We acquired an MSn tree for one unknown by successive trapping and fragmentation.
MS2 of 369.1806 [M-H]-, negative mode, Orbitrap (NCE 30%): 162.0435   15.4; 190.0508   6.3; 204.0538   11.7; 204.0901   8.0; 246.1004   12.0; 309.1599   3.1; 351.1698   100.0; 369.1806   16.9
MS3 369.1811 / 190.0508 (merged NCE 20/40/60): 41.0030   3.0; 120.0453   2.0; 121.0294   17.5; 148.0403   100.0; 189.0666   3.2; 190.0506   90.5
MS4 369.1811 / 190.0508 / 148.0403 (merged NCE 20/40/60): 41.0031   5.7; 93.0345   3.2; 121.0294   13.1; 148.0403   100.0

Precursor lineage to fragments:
C21H25N2O4-, minus C11H17NO gives C10H8NO3-, minus C2H2O gives C8H6NO2-
1. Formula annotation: C21H26N2O4
2. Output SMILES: Cc1ccccc1CC(C)(C)NCC(O)c1ccc(O)c2c1OCC(=O)N2
